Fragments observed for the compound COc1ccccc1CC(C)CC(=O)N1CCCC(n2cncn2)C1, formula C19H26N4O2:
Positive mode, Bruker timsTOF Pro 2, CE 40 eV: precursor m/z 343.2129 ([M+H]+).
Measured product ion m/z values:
84.0810 100 C5H10N+
91.0548 5 C7H7+
121.0656 32 C8H9O+
149.0972 4 C10H13O+
153.1143 7 C7H13N4+
158.0732 4
163.1122 2 C11H15O+
173.0964 9 C12H13O+
191.1072 14 C12H15O2+
CCS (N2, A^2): 175.5
